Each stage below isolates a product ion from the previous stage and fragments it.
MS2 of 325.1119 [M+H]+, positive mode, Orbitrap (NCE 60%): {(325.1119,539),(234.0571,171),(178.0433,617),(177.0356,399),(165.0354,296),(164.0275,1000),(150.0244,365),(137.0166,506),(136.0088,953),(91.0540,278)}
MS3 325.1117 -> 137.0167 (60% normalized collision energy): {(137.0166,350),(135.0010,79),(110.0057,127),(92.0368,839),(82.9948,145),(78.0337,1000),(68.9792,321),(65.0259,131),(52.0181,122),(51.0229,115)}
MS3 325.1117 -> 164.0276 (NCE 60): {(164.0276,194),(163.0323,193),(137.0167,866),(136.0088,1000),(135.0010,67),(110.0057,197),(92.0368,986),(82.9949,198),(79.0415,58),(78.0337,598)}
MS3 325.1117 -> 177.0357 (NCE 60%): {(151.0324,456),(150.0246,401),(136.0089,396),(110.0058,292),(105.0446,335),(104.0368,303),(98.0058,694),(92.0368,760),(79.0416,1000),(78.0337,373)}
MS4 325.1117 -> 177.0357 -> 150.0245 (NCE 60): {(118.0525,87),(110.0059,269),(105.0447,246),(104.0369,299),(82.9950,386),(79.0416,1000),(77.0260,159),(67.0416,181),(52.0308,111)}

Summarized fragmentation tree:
C17H17N4OS+ -(C11H12N2O)-> C6H5N2S+
C17H17N4OS+ -(C10H11NO)-> C7H6N3S+
C17H17N4OS+ -(C9H10NO)-> C8H7N3S+ -(CHN)-> C7H6N2S+
1. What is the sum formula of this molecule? C17H16N4OS
2. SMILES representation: n1ccc2sc(N3CCN(Cc4ccccc4)C(=O)C3)nc2c1
